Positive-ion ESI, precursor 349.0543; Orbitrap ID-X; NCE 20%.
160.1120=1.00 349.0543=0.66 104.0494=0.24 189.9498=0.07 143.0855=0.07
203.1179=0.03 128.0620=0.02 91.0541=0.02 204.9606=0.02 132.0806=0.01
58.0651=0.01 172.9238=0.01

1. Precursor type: [M+H]+
2. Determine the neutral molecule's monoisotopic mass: 348.0473
3. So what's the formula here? C16H17BrN2O2
4. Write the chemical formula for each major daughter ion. 189.9498 C5H5BrNO2+, 160.1120 C11H14N+, 104.0494 C7H6N+
5. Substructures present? amide; benzene ring; furan; aryl bromide
6. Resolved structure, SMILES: CCCCC(=NNC(=O)c1ccc(Br)o1)c1ccccc1
